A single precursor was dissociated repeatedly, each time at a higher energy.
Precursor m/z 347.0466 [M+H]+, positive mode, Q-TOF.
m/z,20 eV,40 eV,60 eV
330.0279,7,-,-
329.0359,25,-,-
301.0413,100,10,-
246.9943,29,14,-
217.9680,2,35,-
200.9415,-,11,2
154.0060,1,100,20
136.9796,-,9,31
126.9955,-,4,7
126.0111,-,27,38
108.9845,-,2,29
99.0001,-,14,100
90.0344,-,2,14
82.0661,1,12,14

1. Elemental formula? C13H15ClN2O5S
2. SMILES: NC(=O)c1cc(Cl)cc(S(=O)(=O)N2CCC(C(=O)O)CC2)c1
